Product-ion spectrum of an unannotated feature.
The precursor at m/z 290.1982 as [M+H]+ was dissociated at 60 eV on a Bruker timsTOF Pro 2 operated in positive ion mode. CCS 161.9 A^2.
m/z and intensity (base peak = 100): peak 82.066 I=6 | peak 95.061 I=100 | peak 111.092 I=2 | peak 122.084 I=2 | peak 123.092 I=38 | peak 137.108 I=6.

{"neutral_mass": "289.1903", "precursor_ion": "C15H24N5O+", "fragments": "123.092 C7H11N2+; 95.061 C5H7N2+; 82.066 C5H8N+", "formula": "C15H23N5O", "rdbe": "7", "groups": "amide, pyrazole", "smiles": "Cc1nn(C)c(C)c1CCC(=O)N(C)Cc1cnn(C)c1"}
